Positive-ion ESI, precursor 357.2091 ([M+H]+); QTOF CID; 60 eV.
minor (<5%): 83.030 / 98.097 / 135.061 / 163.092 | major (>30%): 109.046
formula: C20H25FN4O
smiles: O=C(N1CCC(Cn2cncn2)CC1)C1(c2ccccc2F)CCCC1
